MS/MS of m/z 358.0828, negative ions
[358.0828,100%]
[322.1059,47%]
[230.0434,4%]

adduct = [M+Cl]-
candidate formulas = C17H16F3NO2 (+0.3 ppm), C10H16F3N7S (-1.9 ppm), C12H19F6NS (-2.6 ppm), C11H22Cl2F3N3 (-2.8 ppm); 27 CHNOPSFCl formulas within 5 ppm
formula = C17H16F3NO2
neutral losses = ClH (hydrogen chloride) to 322.1059
groups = amide; alcohol; benzene ring; trifluoromethyl
smiles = O=C(NCC(O)Cc1ccccc1)c1cccc(C(F)(F)F)c1
instrument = Orbitrap ID-X
collision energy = NCE 15%
